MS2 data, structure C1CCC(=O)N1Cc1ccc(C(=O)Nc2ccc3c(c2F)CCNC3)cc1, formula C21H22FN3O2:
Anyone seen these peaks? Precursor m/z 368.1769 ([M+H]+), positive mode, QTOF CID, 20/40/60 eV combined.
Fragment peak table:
high, 30-100%: 202.087,368.179
mid, 5-30%: 89.039,90.047,91.055,118.042,119.050,174.092,263.119,283.125
low, 0-5%: 98.061,105.034,145.077,235.124,254.098
Collision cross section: 181.2
